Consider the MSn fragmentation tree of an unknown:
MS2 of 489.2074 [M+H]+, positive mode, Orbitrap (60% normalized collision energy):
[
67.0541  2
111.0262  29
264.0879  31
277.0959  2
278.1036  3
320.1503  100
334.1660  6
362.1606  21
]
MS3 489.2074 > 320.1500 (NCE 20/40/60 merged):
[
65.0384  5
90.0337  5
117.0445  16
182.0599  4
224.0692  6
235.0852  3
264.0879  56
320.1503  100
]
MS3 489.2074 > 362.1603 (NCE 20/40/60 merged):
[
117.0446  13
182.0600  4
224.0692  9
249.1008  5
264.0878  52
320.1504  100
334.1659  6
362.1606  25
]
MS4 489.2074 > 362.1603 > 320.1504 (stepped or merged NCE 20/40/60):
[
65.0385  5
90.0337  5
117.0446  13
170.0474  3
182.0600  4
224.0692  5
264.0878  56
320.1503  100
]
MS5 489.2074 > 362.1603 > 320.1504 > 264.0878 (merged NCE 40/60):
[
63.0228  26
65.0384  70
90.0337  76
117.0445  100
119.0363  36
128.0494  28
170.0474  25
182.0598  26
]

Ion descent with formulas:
C26H29N6O2S+ -(C8H11NOS)-> C18H18N5O+
C26H29N6O2S+ -(C6H9NS)-> C20H20N5O2+ -(C2H2O)-> C18H18N5O+ -(C4H8)-> C14H10N5O+
{"formula": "C26H28N6O2S", "name": "3-[9-(4-butoxyphenyl)pyrazolo[1,5-a][1,2,4]triazolo[3,4-c]pyrazin-3-yl]-N-[2-(2-thienyl)ethyl]propanamide", "smiles": "N(CCc1cccs1)C(=O)CCc1nnc2c3cc(-c4ccc(OCCCC)cc4)nn3ccn12"}
